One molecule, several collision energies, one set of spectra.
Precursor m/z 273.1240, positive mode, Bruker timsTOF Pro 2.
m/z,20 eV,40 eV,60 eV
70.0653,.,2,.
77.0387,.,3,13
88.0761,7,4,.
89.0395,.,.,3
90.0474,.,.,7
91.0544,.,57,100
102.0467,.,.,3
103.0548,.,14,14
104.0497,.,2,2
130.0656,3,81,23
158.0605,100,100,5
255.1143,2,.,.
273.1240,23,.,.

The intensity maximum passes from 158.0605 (C10H8NO+) at low energy to 91.0544 (C7H7+) at high energy.
1. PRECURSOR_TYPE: [M+H]+
2. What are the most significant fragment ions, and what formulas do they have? 158.0605 C10H8NO+, 130.0656 C9H8N+, 91.0544 C7H7+, 77.0387 C6H5+
3. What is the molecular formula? C15H16N2O3
4. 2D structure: Cc1ccc(-c2cc(C(=O)N3CCC(O)C3)on2)cc1
